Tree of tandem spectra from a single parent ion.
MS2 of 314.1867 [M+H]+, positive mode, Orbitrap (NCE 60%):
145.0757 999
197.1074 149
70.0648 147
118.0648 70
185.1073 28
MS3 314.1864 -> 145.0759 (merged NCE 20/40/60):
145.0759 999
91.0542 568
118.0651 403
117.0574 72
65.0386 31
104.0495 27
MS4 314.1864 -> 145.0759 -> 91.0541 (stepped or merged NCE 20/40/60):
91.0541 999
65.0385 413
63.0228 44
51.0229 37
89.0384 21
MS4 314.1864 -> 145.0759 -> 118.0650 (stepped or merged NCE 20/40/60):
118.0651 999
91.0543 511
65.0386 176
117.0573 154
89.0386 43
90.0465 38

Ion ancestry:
C18H24N3O2+ -(C9H15NO2)-> C9H9N2+ -(C2H2N2)-> C7H7+
C18H24N3O2+ -(C9H15NO2)-> C9H9N2+ -(CHN)-> C8H8N+
Assigned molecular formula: C18H23N3O2. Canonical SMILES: C1CCC(c2ncc(-c3ccccc3)[nH]2)N1C(=O)OC(C)(C)C.
